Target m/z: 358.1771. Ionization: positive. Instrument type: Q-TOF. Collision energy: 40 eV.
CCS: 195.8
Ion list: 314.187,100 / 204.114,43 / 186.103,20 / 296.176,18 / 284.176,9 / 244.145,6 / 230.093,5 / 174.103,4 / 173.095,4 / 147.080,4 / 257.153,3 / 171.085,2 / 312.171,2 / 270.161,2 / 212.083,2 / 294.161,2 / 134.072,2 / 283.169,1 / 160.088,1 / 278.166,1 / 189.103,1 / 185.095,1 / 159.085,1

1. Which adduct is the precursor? [M+H]+
2. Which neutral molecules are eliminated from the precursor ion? CO2 (carbon dioxide) to 314.187
3. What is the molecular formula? C19H23N3O4
4. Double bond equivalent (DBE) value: 10
5. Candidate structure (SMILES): O=C(O)C(C(=O)Nc1ccc2[nH]c(C3CCCO3)nc2c1)C1CCCC1
